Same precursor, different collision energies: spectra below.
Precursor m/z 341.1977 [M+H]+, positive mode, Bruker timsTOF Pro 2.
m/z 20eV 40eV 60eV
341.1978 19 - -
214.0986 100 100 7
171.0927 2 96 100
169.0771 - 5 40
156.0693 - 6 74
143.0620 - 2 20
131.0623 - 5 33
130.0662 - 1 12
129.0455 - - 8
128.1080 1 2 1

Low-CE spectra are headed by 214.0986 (C12H12N3O+); high-CE spectra are headed by 171.0927 (C11H11N2+).
Fragments: 214.0986 C12H12N3O+, 171.0927 C11H11N2+, 169.0771 C11H9N2+, 156.0693 C10H8N2+, 143.0620 C9H7N2+, 131.0623 C8H7N2+
Formula: C19H24N4O2
Smiles: O=C(NCc1nc2ccccc2n1C1CC1)N1CCC2(CCOC2)C1
